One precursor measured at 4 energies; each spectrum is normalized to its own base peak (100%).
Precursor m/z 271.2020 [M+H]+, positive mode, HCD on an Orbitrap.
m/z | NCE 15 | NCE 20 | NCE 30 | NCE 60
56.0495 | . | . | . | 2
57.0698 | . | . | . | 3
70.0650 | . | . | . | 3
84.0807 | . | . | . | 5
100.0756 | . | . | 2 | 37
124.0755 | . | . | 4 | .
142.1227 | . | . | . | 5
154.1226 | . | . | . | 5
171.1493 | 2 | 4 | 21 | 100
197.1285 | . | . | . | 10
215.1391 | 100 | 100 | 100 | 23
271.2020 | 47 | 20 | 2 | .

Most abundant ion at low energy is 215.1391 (C10H19N2O3+); at high energy it is 171.1493 (C9H19N2O+).
Dominant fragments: 215.1391 C10H19N2O3+, 171.1493 C9H19N2O+, 100.0756 C5H10NO+
Candidate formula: C14H26N2O3
Canonical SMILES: CC(C)(C)OC(=O)N1CC(CCN2CCOCC2)C1
